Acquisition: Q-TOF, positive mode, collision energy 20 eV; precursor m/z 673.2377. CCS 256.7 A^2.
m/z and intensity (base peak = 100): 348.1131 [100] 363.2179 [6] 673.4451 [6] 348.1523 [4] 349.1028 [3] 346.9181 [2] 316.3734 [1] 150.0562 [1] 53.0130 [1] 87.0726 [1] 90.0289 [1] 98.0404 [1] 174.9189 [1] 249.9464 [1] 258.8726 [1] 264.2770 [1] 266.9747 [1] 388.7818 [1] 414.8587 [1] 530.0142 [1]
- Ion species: [2M+Na]+
- What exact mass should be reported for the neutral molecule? 325.1238
- what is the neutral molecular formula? C15H17F2N3O3
- Resolved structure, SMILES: C1CN(C)C(=O)C1NC(=O)CCNC(=O)c1ccc(F)cc1F
